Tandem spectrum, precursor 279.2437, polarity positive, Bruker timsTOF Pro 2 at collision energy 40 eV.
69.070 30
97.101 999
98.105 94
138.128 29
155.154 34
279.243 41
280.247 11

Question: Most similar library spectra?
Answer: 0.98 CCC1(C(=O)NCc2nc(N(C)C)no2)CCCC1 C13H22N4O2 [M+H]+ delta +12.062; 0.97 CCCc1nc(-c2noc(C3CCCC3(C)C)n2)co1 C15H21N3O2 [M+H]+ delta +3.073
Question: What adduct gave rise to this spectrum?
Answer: [M+H]+
Question: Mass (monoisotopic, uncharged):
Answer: 278.2358
Question: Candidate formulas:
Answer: C14H31FN2O2 (-1.9 ppm), C17H30N2O (+2.2 ppm), C10H27FN8 (+7.7 ppm)
Question: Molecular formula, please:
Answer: C17H30N2O
Question: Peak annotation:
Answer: 155.154 C9H19N2+; 97.101 C7H13+
Question: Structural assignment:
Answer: CCC1(C(=O)N2CCC(C3CCNC3)CC2)CCCC1
